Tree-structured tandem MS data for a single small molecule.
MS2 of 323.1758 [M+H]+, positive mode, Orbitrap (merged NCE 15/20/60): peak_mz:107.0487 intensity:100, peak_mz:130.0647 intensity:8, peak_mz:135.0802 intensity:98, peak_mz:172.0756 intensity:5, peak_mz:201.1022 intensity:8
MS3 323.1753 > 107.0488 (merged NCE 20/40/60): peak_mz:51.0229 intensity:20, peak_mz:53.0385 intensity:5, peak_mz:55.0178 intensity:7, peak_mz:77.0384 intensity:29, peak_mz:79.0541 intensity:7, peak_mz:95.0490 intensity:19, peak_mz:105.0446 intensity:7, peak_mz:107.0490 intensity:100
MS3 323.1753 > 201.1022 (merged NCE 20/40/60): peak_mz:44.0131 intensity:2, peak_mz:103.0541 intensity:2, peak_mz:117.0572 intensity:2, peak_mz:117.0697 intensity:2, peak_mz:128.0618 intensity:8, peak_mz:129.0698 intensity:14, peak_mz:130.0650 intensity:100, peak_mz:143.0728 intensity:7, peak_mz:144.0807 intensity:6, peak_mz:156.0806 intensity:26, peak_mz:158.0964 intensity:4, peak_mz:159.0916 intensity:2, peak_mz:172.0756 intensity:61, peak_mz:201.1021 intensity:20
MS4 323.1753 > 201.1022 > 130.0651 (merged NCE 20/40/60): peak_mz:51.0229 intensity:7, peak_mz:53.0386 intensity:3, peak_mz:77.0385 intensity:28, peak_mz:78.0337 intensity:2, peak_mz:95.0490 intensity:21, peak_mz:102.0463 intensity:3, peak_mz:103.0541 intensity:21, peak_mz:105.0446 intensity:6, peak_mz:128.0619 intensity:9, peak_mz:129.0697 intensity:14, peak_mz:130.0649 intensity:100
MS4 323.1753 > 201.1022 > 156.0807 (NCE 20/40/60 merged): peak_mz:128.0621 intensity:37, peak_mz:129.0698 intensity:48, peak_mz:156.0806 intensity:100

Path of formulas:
C20H23N2O2+ -(C13H16N2O)-> C7H7O+
C20H23N2O2+ -(C8H10O)-> C12H13N2O+ -(C3H5NO)-> C9H8N+
C20H23N2O2+ -(C8H10O)-> C12H13N2O+ -(CH3NO)-> C11H10N+
Formula: C20H22N2O2
Smiles: CCOc1ccc(CNC(=O)CCc2cccc3[nH]ccc23)cc1
Name: N-[(4-ETHOXYPHENYL)METHYL]-3-(1H-INDOL-4-YL)PROPANAMIDE
